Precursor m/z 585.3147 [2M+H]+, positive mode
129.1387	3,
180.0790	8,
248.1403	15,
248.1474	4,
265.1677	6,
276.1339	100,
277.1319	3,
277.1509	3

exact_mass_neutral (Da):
292.1535
Based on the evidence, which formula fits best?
C14H20N4O3
Major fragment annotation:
276.1339 C14H18N3O3+, 265.1677 C13H21N4O2+, 248.1403 C13H18N3O2+
Name:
5-[2-(2-methylpropyl)-3-oxopiperazine-1-carbonyl]-1H-pyrrole-3-carboxamide
Annotation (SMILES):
CC(C)CC1C(=O)NCCN1C(=O)c1cc(C(N)=O)c[nH]1
Instrument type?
Bruker timsTOF Pro 2
Energy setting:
40 eV
CCS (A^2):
238.3
